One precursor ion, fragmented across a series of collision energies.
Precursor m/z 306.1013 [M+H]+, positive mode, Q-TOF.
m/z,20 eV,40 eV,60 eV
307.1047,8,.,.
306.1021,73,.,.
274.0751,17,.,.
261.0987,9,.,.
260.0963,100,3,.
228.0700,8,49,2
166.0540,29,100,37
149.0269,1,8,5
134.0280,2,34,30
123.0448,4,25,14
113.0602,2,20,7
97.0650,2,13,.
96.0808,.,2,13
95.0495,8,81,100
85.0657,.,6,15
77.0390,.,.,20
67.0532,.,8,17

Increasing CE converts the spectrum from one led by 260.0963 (C11H18NO4S+) to one led by 95.0495 (C6H7O+).
{"fragments": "274.0751 C11H16NO5S+, 260.0963 C11H18NO4S+, 228.0700 C10H14NO3S+, 166.0540 C5H12NO3S+, 134.0280 C4H8NO2S+, 123.0448 C7H7O2+, 113.0602 C6H9O2+, 97.0650 C6H9O+", "formula": "C12H19NO6S", "smiles": "COC1CS(=O)(=O)CC1NC(=O)C1(C(=O)O)CC1(C)C"}
